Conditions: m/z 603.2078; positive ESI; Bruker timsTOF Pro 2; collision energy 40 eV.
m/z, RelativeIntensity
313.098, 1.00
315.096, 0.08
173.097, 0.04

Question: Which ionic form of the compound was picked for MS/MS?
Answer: [2M+Na]+
Question: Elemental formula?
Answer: C15H18N2O2S
Question: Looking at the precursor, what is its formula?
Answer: C30H36N4NaO4S2+
Question: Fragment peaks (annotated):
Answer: 313.098 C15H18N2NaO2S+
Question: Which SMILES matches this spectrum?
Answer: Cc1cnc(C(C)(C)NC(=O)Cc2cccc(O)c2)s1
